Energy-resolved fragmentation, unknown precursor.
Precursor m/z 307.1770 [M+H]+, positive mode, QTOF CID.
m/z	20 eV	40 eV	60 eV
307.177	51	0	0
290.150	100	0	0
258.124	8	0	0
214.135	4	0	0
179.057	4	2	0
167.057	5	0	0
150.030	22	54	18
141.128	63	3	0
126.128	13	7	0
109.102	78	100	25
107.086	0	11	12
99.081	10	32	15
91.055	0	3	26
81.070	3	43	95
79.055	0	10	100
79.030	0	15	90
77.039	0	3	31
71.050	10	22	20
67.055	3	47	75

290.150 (C15H20N3O3+) dominates at low energy and 79.055 (C6H7+) at high energy.
What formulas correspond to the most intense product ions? 290.150 C15H20N3O3+, 150.030 C6H4N3O2+, 141.128 C9H17O+, 126.128 C8H16N+, 109.102 C8H13+, 107.086 C8H11+, 99.081 C6H11O+, 91.055 C7H7+
Based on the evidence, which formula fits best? C15H22N4O3
SMILES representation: c1(C(N)=O)nccnc1C(=O)NC1CC(OC)C1(CC)CC
